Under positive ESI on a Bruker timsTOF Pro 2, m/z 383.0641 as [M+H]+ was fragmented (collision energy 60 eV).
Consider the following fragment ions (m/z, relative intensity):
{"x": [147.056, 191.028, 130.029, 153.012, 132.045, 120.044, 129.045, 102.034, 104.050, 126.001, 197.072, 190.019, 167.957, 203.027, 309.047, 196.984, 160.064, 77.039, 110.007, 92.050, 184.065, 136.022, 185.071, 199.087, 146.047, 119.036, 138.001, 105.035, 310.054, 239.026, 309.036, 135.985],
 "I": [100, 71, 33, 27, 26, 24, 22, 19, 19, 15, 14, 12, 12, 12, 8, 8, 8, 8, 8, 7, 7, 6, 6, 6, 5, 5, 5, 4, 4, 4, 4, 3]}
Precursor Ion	C18H15N4O2S2+
Formula	C18H14N4O2S2
Smiles	C=CCn1c(SCc2nc3ccccc3c(=O)[nH]2)nc2ccsc2c1=O
